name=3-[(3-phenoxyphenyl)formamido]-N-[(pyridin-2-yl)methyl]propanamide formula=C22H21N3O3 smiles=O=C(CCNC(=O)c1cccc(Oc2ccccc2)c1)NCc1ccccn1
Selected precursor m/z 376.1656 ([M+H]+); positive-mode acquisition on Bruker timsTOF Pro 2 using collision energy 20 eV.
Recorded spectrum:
>30%: [376.166 / 268.098 / 109.077]
5-30%: [358.156 / 197.061 / 163.087]
<5%: [226.087 / 92.050]
Collision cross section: 188.8
